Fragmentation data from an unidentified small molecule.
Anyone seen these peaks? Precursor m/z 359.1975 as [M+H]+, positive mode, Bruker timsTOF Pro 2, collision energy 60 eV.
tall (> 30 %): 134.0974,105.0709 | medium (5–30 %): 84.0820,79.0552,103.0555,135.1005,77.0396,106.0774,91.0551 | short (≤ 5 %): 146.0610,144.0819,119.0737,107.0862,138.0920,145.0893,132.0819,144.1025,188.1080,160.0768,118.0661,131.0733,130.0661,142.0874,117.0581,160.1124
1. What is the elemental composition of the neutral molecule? C20H26N2O4
2. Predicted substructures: ester, amide, lactam, methoxy, benzene ring, piperidine
3. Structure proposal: COC(=O)C1CCCCN1C(=O)C1CC(=O)N(c2cccc(C)c2C)C1
